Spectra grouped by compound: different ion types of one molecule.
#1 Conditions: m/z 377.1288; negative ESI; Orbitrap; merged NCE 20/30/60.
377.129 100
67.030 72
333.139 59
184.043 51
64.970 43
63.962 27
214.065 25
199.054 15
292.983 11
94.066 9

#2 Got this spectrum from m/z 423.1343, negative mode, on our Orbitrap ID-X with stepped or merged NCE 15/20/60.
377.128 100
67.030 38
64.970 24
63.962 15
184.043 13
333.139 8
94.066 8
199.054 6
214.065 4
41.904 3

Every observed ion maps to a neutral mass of 378.1361 from 377.1288 as [M-H]-, 378.1361 from 423.1343 as [M+HCOO]-.
1. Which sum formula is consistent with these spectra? C17H22N4O4S
2. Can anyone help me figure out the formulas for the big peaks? from the [M-H]- precursor, 333.139 C16H21N4O2S-; 184.043 C8H10NO2S-; 67.030 C3H3N2-; 64.970 HO2S-; 63.962 O2S-
3. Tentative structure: c1cc(N(C)C)cc(S(=O)(=O)N2CCCC(n3cc(C(=O)O)cn3)C2)c1
